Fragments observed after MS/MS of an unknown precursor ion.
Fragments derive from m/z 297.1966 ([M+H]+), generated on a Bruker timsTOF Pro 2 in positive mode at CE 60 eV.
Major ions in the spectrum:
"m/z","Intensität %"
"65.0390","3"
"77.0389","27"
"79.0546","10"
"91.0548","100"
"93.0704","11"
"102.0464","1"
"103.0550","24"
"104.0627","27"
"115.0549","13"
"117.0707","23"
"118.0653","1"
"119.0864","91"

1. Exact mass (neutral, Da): 296.1889
2. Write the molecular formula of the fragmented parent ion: C19H25N2O+
3. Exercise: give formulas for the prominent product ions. 119.0864 C9H11+, 91.0548 C7H7+, 77.0389 C6H5+
4. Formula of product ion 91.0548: C7H7+
5. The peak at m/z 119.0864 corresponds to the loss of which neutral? C10H14N2O
6. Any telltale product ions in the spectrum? 91.0548 = benzyl/tropylium, 77.0389 = phenyl
7. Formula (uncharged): C19H24N2O
8. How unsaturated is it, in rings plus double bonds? 9
9. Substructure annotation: amide; secondary amine; benzene ring
10. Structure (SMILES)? CC(=O)Nc1ccc(CCNCc2c(C)cccc2C)cc1
